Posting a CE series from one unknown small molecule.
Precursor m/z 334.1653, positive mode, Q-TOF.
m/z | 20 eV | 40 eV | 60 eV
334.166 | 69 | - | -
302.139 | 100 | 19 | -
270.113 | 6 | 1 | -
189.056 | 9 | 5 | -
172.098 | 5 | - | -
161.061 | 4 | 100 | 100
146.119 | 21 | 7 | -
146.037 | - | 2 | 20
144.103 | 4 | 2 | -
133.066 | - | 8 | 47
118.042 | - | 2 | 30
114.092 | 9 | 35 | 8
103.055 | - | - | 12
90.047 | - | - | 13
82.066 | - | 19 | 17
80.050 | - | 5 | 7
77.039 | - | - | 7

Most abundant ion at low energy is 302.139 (C17H20NO4+); at high energy it is 161.061 (C10H9O2+).
adduct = [M+H]+
formula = C18H23NO5
smiles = COCC1CC(OC)CN1C(=O)Cc1coc2cc(OC)ccc12
